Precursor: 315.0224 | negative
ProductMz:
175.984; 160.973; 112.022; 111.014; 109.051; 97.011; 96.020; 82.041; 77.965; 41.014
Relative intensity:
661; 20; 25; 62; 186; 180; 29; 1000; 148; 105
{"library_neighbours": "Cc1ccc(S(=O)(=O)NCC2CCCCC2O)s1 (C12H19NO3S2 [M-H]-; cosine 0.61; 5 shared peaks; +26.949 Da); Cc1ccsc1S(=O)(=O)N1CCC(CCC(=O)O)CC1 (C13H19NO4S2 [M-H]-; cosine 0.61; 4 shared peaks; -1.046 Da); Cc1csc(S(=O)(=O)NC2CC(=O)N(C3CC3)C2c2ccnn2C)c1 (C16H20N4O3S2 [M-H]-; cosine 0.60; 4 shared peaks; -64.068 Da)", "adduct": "[M-H]-", "candidate_formulas": "C10H12N4O4S2 (-1.0 ppm), C18H8N2O2S (-3.1 ppm), C11H13F4O2PS (-4.2 ppm), C10H16Cl2FN2O2P (-4.3 ppm); 46 CHNOPSFCl formulas within 5 ppm", "formula": "C10H12N4O4S2", "fragments": "175.984 C5H6NO2S2-, 109.051 C4H5N4-, 97.011 C5H5S-, 82.041 C3H4N3-, 77.965 NO2S-", "smiles": "Cc1cc(S(=O)(=O)NCCc2ncn[nH]2)sc1C(=O)O", "instrument": "Orbitrap ID-X", "collision_energy": "NCE 60%"}
